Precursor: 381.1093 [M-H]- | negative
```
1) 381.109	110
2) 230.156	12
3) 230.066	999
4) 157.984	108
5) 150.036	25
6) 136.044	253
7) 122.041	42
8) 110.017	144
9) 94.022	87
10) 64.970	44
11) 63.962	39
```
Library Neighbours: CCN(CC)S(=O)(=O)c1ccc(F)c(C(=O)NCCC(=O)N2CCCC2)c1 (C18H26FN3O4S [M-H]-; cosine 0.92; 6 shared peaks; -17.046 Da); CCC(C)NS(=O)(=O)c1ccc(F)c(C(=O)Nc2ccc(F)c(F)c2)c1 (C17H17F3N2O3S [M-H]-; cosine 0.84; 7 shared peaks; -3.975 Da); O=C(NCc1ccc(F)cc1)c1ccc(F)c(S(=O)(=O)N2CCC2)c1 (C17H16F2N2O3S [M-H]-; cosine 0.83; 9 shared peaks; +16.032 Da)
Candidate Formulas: C18H20F2N2O3S (+0.8 ppm), C18H18ClF3N4 (-1.7 ppm), C16H20ClFN6S (+6.0 ppm); 148 CHNOPSFCl formulas within 10 ppm
Formula: C18H20F2N2O3S
Fragments: 230.066 C10H13FNO2S-; 157.984 C6H3FO2S-; 136.044 C4H10NO2S-
Rdbe: 9
Groups: amide; sulfonamide; benzene ring; aryl fluoride
Smiles: CCN(CC)S(=O)(=O)c1ccc(F)c(C(=O)NCc2ccc(F)cc2)c1
Name: 5-(diethylsulfamoyl)-2-fluoro-N-[(4-fluorophenyl)methyl]benzamide
Instrument: Bruker timsTOF Pro 2
Collision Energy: stepped 20/40/60 eV
Ccs: 189.7
